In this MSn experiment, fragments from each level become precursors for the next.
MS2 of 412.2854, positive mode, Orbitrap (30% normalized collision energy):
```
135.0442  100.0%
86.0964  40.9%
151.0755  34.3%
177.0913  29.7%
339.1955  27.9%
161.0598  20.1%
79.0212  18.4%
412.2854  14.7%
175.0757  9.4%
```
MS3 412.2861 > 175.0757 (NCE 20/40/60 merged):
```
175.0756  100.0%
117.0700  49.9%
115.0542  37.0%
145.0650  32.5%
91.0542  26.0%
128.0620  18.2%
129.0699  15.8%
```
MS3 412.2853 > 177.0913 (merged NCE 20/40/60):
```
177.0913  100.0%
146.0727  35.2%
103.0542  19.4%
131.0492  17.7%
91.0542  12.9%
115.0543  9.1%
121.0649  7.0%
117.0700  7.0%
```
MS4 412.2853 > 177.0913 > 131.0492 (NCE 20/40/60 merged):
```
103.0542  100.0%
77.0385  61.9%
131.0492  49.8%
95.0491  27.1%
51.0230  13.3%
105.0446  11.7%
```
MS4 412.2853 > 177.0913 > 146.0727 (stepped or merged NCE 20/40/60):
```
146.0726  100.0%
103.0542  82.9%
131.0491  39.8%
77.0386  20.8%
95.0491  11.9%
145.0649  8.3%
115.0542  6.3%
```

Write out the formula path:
C26H38NO3+ -(C15H27NO)-> C11H11O2+
C26H38NO3+ -(C15H25NO)-> C11H13O2+ -(C2H6O)-> C9H7O+
C26H38NO3+ -(C15H25NO)-> C11H13O2+ -(CH3O)-> C10H10O+
adduct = [M+H]+
formula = C26H37NO3
class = Benzodioxoles
name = Brachystamide b
smiles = CC(C)CNC(=O)C=CC=CCCCCCCCCC=Cc1ccc2c(c1)OCO2
main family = Piperaceae
